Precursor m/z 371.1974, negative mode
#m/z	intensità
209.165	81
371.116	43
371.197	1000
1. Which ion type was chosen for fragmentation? [M-H]-
2. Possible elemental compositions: C21H28N2O4 (-0.6 ppm), C14H28N8O2S (-2.5 ppm), C14H34ClN4O3P (-2.8 ppm), C11H30Cl2N10 (+4.0 ppm), C22H24N6 (-4.2 ppm); 29 CHNOPSFCl formulas within 5 ppm
3. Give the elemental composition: C21H28N2O4
4. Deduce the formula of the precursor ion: C21H27N2O4-
5. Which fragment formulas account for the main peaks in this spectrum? 209.165 C12H21N2O-
6. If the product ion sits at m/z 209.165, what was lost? C9H6O3
7. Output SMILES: O=C(O)c1ccc(CC(=O)N2CCC(NC(=O)C3CCCCC3)CC2)cc1
8. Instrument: Orbitrap ID-X
9. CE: 20% (normalized)
